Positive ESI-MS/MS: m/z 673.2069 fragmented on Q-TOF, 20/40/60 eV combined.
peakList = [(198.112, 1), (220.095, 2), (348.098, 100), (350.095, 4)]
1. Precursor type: [2M+Na]+
2. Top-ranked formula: C16H20ClNO4
3. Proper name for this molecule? 1-[4-(2-chlorophenoxy)butanoyl]-3-methylpyrrolidine-3-carboxylic acid
4. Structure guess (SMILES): CC1(C(=O)O)CCN(C(=O)CCCOc2ccccc2Cl)C1
